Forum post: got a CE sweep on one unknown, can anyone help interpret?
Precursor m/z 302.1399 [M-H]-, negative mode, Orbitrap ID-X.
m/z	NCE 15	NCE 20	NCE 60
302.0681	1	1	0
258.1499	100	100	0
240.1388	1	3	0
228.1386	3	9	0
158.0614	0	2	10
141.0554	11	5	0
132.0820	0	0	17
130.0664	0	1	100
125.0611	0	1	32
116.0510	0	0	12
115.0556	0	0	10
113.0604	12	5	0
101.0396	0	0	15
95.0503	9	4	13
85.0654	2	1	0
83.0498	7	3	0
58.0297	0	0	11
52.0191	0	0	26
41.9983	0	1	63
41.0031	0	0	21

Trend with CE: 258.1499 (C16H20NO2-) dominant early, 130.0664 (C9H8N-) dominant late.
Q: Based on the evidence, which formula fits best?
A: C17H21NO4
Q: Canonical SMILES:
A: O=C(O)C1c2ccccc2CCN1C(=O)CCC1CCCO1
